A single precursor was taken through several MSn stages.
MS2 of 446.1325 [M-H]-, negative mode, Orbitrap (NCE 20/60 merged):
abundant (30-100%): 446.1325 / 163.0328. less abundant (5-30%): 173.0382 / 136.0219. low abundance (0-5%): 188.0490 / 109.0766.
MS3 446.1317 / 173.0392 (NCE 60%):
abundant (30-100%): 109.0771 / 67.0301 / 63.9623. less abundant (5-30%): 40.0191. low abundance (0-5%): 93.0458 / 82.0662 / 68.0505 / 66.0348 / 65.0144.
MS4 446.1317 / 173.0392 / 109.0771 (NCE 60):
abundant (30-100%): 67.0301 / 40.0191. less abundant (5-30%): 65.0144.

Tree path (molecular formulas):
C20H24N5O3S2-, minus C14H15N3OS gives C6H9N2O2S-, minus O2S gives C6H9N2-
1. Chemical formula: C20H25N5O3S2
2. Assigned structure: CC(C)n1cnc(S(=O)(=O)N2CCC(C(=O)Nc3nc4ccc(C)cc4s3)CC2)c1
3. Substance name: N-(6-METHYL-1,3-BENZOTHIAZOL-2-YL)-1-{[1-(PROPAN-2-YL)-1H-IMIDAZOL-4-YL]SULFONYL}PIPERIDINE-4-CARBOXAMIDE
